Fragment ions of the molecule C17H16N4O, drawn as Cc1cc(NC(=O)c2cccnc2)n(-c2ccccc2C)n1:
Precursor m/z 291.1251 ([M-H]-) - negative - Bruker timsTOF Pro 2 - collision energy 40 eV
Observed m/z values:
78.0353/999 81.0459/105 116.0504/155 122.0352/110 146.0360/111 212.0824/189 273.1149/124 291.1257/630
CCS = 171.5
